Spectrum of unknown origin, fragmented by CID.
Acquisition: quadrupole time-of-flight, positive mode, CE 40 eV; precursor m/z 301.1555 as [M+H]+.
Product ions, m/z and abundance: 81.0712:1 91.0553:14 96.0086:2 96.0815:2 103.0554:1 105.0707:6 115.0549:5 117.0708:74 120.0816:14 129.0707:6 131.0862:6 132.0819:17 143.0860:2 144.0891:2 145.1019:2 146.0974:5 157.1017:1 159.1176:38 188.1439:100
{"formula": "C17H20N2O3", "groups": "carboxylic acid, tertiary amine, benzene ring, pyrrolidine", "smiles": "CC1(C)CC(c2ccccc2)CN1Cc1nc(C(=O)O)co1", "name": "2-[(2,2-dimethyl-4-phenylpyrrolidin-1-yl)methyl]-1,3-oxazole-4-carboxylic acid"}
